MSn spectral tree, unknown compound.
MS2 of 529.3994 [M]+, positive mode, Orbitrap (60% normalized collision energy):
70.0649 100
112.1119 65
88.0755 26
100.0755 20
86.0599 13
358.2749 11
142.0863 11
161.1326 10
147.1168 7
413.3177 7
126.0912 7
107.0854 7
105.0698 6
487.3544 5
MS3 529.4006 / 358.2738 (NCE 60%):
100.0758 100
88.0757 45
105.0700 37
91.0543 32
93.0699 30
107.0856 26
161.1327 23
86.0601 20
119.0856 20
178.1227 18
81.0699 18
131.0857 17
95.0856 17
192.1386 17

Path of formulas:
C32H53N2O4+, minus C9H17NO2 gives C23H36NO2+
Q: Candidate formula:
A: C32H53N2O4+
Q: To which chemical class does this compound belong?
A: Steroids and steroid derivatives / Steroid esters
Q: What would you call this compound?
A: Rocuronium
Q: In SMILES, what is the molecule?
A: C=CC[N+]1(C2CC3C4CCC5CC(O)C(N6CCOCC6)CC5(C)C4CCC3(C)C2OC(C)=O)CCCC1
